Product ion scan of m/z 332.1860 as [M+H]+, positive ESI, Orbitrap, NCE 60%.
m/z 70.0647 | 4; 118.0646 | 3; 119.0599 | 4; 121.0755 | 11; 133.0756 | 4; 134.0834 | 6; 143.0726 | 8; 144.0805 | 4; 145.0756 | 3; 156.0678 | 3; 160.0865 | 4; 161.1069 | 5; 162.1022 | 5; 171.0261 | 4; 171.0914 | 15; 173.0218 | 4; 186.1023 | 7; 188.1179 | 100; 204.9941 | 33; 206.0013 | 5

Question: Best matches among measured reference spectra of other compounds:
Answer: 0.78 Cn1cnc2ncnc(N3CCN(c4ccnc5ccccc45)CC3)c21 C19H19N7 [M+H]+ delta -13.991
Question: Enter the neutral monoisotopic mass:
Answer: 331.1797
Question: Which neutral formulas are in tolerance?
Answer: C12H25N7O2S (-1.0 ppm), C12H22F5N5 (-2.5 ppm), C20H21N5 (-2.9 ppm), C17H30FNS2 (-5.0 ppm); 14 CHNOPSFCl formulas within 5 ppm
Question: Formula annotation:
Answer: C20H21N5
Question: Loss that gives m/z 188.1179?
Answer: C9H8N2
Question: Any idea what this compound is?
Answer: 4-[4-(6-Cyclopropylpyridazin-3-yl)piperazin-1-yl]quinoline
Question: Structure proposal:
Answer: n1nc(N2CCN(c3ccnc4ccccc34)CC2)ccc1C1CC1
